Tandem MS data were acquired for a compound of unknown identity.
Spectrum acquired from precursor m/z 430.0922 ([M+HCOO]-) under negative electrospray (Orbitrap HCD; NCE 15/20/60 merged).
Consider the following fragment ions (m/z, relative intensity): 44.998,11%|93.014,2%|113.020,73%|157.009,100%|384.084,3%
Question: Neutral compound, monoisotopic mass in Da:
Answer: 385.0937
Question: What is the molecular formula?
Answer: C18H15F4NO4
Question: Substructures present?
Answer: ester, amide, benzene ring, aryl fluoride
Question: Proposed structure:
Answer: O=C(NCCOCCOC(=O)c1ccc(F)c(F)c1)c1ccc(F)c(F)c1
